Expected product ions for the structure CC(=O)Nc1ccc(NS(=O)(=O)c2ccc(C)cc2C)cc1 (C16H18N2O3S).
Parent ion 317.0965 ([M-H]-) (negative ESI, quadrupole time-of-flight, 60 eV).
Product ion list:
{"MZ": [169.032,151.023,149.072,148.065,133.041,123.028,106.055,105.071],
 "relInt": [36,61,54,40,94,100,52,44],
 "assignment": ["C8H9O2S-","C8H7OS-","C8H9N2O-","C8H8N2O-","C7H5N2O-","C7H7S-","C6H6N2-","C8H9-"]}
CCS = 176.7
